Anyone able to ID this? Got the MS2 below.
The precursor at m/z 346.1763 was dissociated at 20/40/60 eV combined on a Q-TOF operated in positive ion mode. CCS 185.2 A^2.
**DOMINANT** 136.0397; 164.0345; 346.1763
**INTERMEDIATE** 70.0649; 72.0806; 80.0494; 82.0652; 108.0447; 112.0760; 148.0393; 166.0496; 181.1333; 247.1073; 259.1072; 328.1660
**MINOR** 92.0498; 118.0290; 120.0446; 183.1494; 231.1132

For [M+H]+ the neutral molecule weighs 346.1763 - 1.0073 = 345.1690.
Against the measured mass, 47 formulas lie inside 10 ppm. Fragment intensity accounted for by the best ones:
C18H23N3O4 +0.5 ppm, 100%
C12H24N7O3P +3.5 ppm, 100%
C11H20FN9O3 +5.0 ppm, 100%
Coverage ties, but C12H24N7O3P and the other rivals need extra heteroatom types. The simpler C18H23N3O4 is right (+0.5 ppm; RDBE 9).
Key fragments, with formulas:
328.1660 C18H22N3O3+, loss of water (H2O)
181.1333 C10H17N2O+, loss of C8H7NO3
166.0496 C8H8NO3+, loss of C10H16N2O
164.0345 C8H6NO3+, loss of C10H18N2O
136.0397 C7H6NO2+, loss of C11H18N2O2
108.0447 C6H6NO+, loss of C12H18N2O3
82.0652 C5H8N+, loss of C13H16N2O4
80.0494 C5H6N+, loss of C13H18N2O4
72.0806 C4H10N+, loss of C14H14N2O4
Proposed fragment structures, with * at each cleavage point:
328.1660 *C(=O)c1cnc(C)c(C(=O)N2CCC(C(=O)N3CCCC3)CC2)c1
181.1333 *N1CCC(C(=O)N2CCCC2)CC1
166.0496 *C(=O)c1cc(C(=O)O)cnc1C
164.0345 *C(=O)c1cc(C(=O)O)cnc1C
Confirmed: Cc1ncc(C(=O)O)cc1C(=O)N1CCC(C(=O)N2CCCC2)CC1 (C18H23N3O4).
